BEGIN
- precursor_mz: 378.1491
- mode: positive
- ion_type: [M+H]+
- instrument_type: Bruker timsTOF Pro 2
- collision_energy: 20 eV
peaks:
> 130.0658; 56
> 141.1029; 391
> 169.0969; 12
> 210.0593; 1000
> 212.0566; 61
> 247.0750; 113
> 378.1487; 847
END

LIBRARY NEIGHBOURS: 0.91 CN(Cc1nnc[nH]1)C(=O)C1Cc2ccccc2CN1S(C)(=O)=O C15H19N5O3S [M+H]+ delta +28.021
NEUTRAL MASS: 377.1409
FORMULA: C18H23N3O4S
FRAGMENTS: 210.0593 C10H12NO2S+; 141.1029 C7H13N2O+; 130.0658 C9H8N+
SMILES: CS(=O)(=O)N1Cc2ccccc2CC1C(=O)N1CCN2C(=O)CCC2C1
